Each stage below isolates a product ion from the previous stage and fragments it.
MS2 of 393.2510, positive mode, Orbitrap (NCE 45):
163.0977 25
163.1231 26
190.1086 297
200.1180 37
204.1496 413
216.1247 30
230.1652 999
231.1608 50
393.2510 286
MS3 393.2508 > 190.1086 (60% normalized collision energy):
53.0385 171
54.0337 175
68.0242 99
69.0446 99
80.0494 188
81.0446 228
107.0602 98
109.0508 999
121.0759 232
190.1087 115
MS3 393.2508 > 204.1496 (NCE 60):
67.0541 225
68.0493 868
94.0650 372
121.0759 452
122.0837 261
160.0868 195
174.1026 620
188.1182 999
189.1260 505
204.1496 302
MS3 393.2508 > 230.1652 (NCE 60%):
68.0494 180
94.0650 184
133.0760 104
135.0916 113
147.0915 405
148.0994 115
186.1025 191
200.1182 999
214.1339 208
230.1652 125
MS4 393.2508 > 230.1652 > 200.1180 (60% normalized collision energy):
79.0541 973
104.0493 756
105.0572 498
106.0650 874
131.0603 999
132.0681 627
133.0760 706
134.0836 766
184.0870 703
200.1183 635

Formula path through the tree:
C21H29N8+ -(C12H17N3)-> C9H12N5+
C21H29N8+ -(C9H11N5)-> C12H18N3+
C21H29N8+ -(C7H9N5)-> C14H20N3+ -(C2H6)-> C12H14N3+
1. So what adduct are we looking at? [M+H]+
2. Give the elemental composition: C21H28N8
3. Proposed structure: CCc1c(C)nc(C2CC2)nc1N1CCN(c2c(C)c(C)nc3ncnn23)CC1
